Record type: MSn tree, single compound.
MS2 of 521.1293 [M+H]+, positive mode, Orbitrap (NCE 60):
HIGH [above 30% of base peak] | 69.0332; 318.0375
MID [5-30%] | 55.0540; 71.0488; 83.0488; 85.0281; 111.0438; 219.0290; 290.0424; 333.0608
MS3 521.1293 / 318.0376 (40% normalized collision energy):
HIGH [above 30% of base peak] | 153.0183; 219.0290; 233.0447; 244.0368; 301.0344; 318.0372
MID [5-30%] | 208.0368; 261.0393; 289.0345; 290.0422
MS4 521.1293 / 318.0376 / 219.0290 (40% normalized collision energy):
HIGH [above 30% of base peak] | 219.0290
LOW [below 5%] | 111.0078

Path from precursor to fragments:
C24H25O13+, minus C9H15O5 gives C15H10O8+, minus C4H3O3 gives C11H7O5+
- Molecular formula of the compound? C24H24O13
- Which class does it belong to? Flavonoid glycosides
- Biosynthetic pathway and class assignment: Shikimates and Phenylpropanoids / Flavonoids / Flavonols
- Proposed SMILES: CC(=O)OC1C(C)OC(Oc2c(-c3cc(O)c(OC)c(O)c3)oc3cc(O)cc(O)c3c2=O)C(O)C1O
